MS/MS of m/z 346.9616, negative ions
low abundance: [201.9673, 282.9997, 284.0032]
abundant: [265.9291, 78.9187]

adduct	[M-H]-
formula	C10H10BrFN4O2S
fragments	265.9291 C7H6BrFNO2S-, 78.9187 Br-
diagnostic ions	78.9187 = bromide
groups	sulfonamide, benzene ring, aryl fluoride, aryl bromide
smiles	CN(Cc1nnc[nH]1)S(=O)(=O)c1cc(F)ccc1Br
instrument	Bruker timsTOF Pro 2
collision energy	20/40/60 eV combined
ccs	222.9
